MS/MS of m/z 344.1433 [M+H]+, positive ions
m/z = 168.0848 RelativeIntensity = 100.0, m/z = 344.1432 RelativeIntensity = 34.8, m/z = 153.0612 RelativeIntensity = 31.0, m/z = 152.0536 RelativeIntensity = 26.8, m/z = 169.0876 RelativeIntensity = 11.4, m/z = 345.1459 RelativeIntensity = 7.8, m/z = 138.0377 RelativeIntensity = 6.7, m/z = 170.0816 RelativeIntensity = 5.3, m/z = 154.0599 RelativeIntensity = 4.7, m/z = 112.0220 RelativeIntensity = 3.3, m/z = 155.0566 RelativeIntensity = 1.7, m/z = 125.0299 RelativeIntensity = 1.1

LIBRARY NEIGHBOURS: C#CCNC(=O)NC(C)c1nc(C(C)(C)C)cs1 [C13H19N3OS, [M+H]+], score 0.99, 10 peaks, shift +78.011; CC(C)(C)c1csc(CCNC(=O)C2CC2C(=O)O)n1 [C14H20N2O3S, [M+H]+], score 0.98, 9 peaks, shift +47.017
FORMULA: C18H21N3O2S
PRECURSOR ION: C18H22N3O2S+
FRAGMENTS: 168.0848 C9H14NS+, 153.0612 C8H11NS+, 152.0536 C8H10NS+, 138.0377 C7H8NS+, 112.0220 C5H6NS+
GROUPS: amide, nitrile, benzene ring, thiazole
SMILES: CC(NC(=O)COc1ccc(C#N)cc1)c1nc(C(C)(C)C)cs1
INSTRUMENT: Bruker timsTOF Pro 2
COLLISION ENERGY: stepped 20/40/60 eV
CCS: 188.6
